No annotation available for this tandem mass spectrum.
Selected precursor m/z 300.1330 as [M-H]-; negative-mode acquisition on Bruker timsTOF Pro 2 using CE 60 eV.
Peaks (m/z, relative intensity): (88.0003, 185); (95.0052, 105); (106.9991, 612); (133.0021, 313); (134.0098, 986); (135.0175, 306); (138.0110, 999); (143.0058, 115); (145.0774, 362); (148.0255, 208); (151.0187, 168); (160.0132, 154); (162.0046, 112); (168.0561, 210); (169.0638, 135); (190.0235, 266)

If [M-H]- is correct, the neutral compound is 300.1330 + 1.0073 = 301.1403 Da.
Note: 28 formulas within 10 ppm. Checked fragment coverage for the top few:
C14H18F3N3O +0.3 ppm, 90%
C7H15F4N9 +5.4 ppm, 61%
C8H23N5O5S -5.7 ppm, 75%
Fragment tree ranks C14H18F3N3O first (+0.3 ppm, RDBE 6).
Fragment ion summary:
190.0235 C6H3F3N3O-, loss of C8H14
168.0561 C10H6N3-, loss of C4H11F3O
162.0046 C5HF3N2O-, loss of C9H16N
160.0132 C5HF3N3-, loss of C9H16O
143.0058 C5HF2N2O-, loss of C9H16FN
138.0110 C5HFN3O-, loss of C9H16F2
135.0175 C4H2F3N2-, loss of C10H15NO
134.0098 C4HF3N2-, loss of C10H16NO
133.0021 C4F3N2-, loss of C10H17NO
Candidate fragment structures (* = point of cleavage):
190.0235 *CN(*)C(=O)c1nc[nH]c1C(F)(F)F
162.0046 *C(=O)c1nc[nH]c1C(F)(F)F
135.0175 *c1nc[nH]c1C(F)(F)F
134.0098 *c1nc[nH]c1C(F)(F)F
The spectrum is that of 1-(propan-2-yl)-2-[5-(trifluoromethyl)-1H-imidazole-4-carbonyl]-2-azaspiro[3.3]heptane, C14H18F3N3O, SMILES CC(C)C1N(C(=O)c2nc[nH]c2C(F)(F)F)CC12CCC2.
